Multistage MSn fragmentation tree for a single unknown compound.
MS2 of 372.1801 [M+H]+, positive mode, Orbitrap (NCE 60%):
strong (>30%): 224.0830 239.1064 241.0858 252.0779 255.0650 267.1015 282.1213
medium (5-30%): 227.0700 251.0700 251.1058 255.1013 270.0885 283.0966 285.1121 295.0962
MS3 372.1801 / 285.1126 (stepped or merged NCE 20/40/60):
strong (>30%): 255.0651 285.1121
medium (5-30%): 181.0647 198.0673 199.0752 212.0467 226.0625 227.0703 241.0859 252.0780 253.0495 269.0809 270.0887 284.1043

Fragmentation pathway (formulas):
C21H26NO5+, minus C4H9NO gives C17H17O4+
{"formula": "C21H25NO5", "np_class": "Alkaloids / Tyrosine alkaloids / Phenethylisoquinoline alkaloids", "name": "Demecolcine", "smiles": "O(C)c1cc2c(c(OC)c1OC)-c1ccc(OC)c(=O)cc1C(NC)CC2", "main_genus": "Colchicum"}
